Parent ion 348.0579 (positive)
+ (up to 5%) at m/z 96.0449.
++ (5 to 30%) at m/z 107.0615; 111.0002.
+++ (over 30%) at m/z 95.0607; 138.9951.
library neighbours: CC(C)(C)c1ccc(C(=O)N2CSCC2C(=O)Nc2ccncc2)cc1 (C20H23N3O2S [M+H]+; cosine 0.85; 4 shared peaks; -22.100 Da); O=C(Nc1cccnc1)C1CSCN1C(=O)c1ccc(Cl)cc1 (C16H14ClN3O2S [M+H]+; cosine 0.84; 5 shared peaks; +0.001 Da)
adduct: [M+H]+
candidate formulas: C11H17ClF2NO5P (+1.5 ppm), C16H14ClN3O2S (+3.2 ppm), C8H9F4N5O6 (+5.0 ppm), C17H6F5N3 (+7.0 ppm), C16H11ClFN3O3 (+9.6 ppm); 110 CHNOPSFCl formulas within 10 ppm
formula: C16H14ClN3O2S
groups: amide; thioether; benzene ring; pyridine; aryl chloride
smiles: O=C(Nc1ccncc1)C1CSCN1C(=O)c1ccc(Cl)cc1
instrument: Bruker timsTOF Pro 2
collision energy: 40 eV
ccs: 186.6
